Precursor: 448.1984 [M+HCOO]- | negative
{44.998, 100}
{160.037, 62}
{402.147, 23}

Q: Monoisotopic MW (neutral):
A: 403.2008
Q: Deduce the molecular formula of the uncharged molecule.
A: C23H25N5O2
Q: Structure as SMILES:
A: Cc1noc(C)c1CC(=O)N1CC2CN(c3ccc(-c4ccccc4)nn3)CC2C1
Q: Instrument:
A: Orbitrap ID-X
Q: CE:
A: stepped or merged NCE 15/20/60
